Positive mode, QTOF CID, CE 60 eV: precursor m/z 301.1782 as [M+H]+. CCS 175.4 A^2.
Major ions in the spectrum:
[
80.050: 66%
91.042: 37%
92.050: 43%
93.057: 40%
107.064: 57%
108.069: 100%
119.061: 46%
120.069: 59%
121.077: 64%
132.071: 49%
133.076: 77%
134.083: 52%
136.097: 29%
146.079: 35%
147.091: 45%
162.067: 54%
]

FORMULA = C15H20N6O
SMILES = n1nc(C(=O)NCc2ccnc(N3CCCCCC3)c2)c[nH]1
